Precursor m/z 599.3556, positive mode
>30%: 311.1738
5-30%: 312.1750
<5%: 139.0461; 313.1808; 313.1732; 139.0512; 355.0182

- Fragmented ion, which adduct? [2M+Na]+
- Neutral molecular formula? C17H24N2O2
- Note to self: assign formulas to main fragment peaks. 311.1738 C17H24N2NaO2+
- Substructure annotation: amide, benzene ring
- Deduced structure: CNC(=O)CC(=O)NC1CC(C)(C)CCc2ccccc21
- Which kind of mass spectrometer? Bruker timsTOF Pro 2
- Energy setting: 60 eV
- CCS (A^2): 249.3
